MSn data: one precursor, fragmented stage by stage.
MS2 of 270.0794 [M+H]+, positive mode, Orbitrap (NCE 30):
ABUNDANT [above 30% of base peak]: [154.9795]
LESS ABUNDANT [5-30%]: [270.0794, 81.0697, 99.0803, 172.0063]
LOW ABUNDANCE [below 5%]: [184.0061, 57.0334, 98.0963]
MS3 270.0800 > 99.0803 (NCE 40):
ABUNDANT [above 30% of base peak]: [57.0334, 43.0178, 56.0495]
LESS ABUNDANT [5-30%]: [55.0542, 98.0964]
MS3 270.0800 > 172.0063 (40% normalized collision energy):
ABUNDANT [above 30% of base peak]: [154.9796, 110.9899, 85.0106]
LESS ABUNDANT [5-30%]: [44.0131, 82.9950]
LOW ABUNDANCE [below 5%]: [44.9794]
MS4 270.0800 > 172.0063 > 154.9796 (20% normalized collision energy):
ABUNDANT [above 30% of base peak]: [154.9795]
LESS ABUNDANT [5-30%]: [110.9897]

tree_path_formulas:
C12H16NO4S+ -(C6H5NO3S)-> C6H11O+
C12H16NO4S+ -(C6H10O)-> C6H6NO3S+ -(H3N)-> C6H3O3S+
Q: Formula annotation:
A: C12H15NO4S
Q: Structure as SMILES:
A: O=C(O)c1ccc(C(=O)NCC2CCCOC2)s1
